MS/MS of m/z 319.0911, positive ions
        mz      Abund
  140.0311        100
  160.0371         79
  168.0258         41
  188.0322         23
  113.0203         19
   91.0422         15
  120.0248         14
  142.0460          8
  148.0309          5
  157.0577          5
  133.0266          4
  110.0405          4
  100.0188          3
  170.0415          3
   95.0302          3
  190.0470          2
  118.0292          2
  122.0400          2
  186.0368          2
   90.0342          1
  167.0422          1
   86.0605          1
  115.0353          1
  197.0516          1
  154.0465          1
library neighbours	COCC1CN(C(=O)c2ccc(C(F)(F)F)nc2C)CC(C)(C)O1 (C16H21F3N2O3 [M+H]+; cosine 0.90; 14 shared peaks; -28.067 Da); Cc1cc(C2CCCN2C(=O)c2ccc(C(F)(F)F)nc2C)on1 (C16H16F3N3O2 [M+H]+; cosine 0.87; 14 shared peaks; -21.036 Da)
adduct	[M+H]+
formula	C13H13F3N2O4
precursor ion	C13H14F3N2O4+
rdbe	7
smiles	Cc1nc(C(F)(F)F)ccc1C(=O)NC1CCOC1C(=O)O
instrument	Bruker timsTOF Pro 2
collision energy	60 eV
